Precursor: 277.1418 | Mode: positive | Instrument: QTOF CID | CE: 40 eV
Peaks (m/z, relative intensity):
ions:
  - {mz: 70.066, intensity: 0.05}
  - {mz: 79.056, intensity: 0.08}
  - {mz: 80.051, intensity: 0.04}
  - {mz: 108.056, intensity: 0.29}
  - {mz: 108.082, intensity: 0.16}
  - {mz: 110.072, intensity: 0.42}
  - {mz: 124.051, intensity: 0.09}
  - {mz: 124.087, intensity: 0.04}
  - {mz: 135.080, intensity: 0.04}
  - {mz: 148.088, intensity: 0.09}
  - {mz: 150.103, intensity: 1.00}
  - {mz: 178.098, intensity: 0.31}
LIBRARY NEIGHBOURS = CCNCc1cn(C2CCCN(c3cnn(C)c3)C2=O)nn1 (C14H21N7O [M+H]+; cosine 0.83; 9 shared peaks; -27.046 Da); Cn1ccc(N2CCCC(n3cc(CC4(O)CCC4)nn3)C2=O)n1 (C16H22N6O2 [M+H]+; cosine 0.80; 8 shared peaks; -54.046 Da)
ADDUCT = [M+H]+
FORMULA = C12H16N6O2
FRAGMENTS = 178.098 C9H12N3O+; 150.103 C8H12N3+; 110.072 C5H8N3+
SMILES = Cn1ccc(N2CCCC(n3cc(CO)nn3)C2=O)n1
NAME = 3-[4-(hydroxymethyl)-1H-1,2,3-triazol-1-yl]-1-(1-methyl-1H-pyrazol-3-yl)piperidin-2-one
